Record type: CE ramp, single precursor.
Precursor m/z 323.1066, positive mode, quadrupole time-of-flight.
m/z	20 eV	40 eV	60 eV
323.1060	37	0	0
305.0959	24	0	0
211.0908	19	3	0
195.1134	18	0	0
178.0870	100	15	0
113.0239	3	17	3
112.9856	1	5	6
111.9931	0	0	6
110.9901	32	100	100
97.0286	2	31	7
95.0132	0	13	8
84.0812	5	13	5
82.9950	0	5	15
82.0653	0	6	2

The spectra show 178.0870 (C10H12NO2+) as the strongest signal at low energy, with 110.9901 (C5H3OS+) taking its place at high energy.
1. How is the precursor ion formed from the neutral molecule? [M+H]+
2. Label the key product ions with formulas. 305.0959 C15H17N2O3S+, 211.0908 C10H15N2OS+, 195.1134 C10H15N2O2+, 178.0870 C10H12NO2+, 113.0239 C5H5O3+, 110.9901 C5H3OS+, 97.0286 C5H5O2+, 95.0132 C5H3O2+
3. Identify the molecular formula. C15H18N2O4S
4. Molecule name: 1-[4-(thiophene-3-amido)piperidine-1-carbonyl]cyclopropane-1-carboxylic acid
5. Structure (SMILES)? O=C(NC1CCN(C(=O)C2(C(=O)O)CC2)CC1)c1ccsc1
